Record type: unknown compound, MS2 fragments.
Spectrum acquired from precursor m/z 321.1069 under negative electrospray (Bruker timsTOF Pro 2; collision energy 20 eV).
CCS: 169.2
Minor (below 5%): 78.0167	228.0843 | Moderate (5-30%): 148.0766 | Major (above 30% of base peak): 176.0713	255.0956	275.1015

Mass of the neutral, [M+HCOO]- basis: 321.1069 - 44.9982 = 276.1087 Da
Accurate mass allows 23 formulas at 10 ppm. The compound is C12H15F3N2O2 (+0.5 ppm, 5 rings plus double bonds).
Reading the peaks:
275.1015 C12H14F3N2O2-, loss of formic acid from the adduct (CH2O2)
255.0956 C12H13F2N2O2-, loss of CH3FO2
228.0843 C11H12F2NO2-, loss of C2H4FNO2
176.0713 C10H10NO2-, loss of C3H6F3NO2
148.0766 C9H10NO-, loss of C4H6F3NO3
Parts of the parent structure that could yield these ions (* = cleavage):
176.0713 *C(=O)NCc1ccccc1COC
148.0766 *NCc1ccccc1COC
Hence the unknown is c1(COC)ccccc1CNC(=O)NCC(F)(F)F, corresponding to C12H15F3N2O2.
